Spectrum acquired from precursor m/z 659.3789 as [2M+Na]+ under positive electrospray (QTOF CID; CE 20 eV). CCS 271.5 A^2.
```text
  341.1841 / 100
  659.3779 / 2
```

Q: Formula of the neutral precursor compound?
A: C18H26N2O3
